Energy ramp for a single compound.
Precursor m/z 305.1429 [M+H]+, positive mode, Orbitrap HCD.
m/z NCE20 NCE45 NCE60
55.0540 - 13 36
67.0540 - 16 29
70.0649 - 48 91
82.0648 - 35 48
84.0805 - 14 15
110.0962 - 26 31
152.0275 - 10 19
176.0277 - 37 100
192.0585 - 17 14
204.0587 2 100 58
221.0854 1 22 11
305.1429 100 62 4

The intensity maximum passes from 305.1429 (C15H21N4OS+) at low energy to 176.0277 (C8H6N3S+) at high energy.
fragments: 221.0854 C10H13N4S+, 204.0587 C10H10N3S+, 192.0585 C9H10N3S+, 176.0277 C8H6N3S+, 152.0275 C6H6N3S+, 110.0962 C7H12N+, 84.0805 C5H10N+, 82.0648 C5H8N+
formula: C15H20N4OS
smiles: c1nc(NC2CCN(C3CCOCC3)C2)c2sccc2n1
name: 1-(oxan-4-yl)-N-{thieno[3,2-d]pyrimidin-4-yl}pyrrolidin-3-amine
